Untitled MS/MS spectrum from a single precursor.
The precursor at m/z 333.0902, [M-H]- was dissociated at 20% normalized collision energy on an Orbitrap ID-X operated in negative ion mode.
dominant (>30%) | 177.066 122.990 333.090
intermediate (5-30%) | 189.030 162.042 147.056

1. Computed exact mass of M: 334.0987
2. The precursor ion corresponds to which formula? C16H17N2O4S-
3. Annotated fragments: 177.066 C9H9N2O2-; 147.056 C8H7N2O-; 122.990 C6H3OS-
4. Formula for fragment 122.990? C6H3OS-
5. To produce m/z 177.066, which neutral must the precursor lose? C7H8O2S
6. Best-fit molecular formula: C16H18N2O4S
7. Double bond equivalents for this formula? 9
8. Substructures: amide, methoxy, benzene ring, thiophene
9. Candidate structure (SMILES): COc1cc(OC)c(OC)cc1C=NNC(=O)Cc1cccs1
